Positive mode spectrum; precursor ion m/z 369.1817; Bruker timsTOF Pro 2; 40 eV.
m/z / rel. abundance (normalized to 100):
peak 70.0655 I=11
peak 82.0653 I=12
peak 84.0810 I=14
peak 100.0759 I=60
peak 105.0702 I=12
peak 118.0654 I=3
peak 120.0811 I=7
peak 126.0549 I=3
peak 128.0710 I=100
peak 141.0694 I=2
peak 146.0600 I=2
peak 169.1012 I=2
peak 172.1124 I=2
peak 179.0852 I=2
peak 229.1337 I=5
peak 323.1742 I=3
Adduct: [M+H]+
Formula: C21H24N2O4
Smiles: O=C(CN1CCCC1C(=O)O)NCc1ccccc1COc1ccccc1
Name: (2R)-1-[({[2-(phenoxymethyl)phenyl]methyl}carbamoyl)methyl]pyrrolidine-2-carboxylic acid
